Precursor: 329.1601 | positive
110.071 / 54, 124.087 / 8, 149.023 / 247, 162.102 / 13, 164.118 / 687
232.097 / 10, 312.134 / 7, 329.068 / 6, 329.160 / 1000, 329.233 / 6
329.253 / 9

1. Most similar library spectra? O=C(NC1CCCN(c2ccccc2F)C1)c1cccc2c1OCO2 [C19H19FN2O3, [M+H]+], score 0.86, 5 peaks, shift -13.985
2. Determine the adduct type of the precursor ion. [M+H]+
3. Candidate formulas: C9H24N6O5S (-0.2 ppm), C11H21N8O2P (+1.0 ppm), C12H20F4N4O2 (+1.8 ppm), C17H20N4O3 (-2.2 ppm), C10H25FN6OS2 (+3.9 ppm); 22 CHNOPSFCl formulas within 5 ppm
4. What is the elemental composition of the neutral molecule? C17H20N4O3
5. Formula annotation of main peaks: 164.118 C9H14N3+, 149.023 C8H5O3+, 110.071 C5H8N3+
6. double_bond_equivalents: 10
7. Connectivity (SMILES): Cc1cc(N2CCC(NC(=O)c3ccc4c(c3)OCO4)CC2)n[nH]1
8. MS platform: Orbitrap ID-X
9. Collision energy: 20% (normalized)
